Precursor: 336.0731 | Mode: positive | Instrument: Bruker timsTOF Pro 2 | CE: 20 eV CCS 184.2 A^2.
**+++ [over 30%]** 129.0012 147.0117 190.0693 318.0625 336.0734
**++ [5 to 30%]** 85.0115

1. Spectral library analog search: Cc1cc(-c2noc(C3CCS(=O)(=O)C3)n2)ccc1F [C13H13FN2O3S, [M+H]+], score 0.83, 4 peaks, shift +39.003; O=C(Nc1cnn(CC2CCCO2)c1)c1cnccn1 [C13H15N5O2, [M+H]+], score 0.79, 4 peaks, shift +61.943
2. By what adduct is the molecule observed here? [M+H]+
3. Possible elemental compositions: C16H17NO3S2 (+2.5 ppm), C7H16Cl2FN7O3 (-5.2 ppm), C9H11F6N5S (+5.6 ppm), C8H20Cl2N5O3P (-6.7 ppm); 84 CHNOPSFCl formulas within 10 ppm
4. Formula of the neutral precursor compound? C16H17NO3S2
5. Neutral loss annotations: H2O (water) to 318.0625
6. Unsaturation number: 9
7. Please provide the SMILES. Cc1ccsc1-c1cccc(NC(=O)C2CCS(=O)(=O)C2)c1
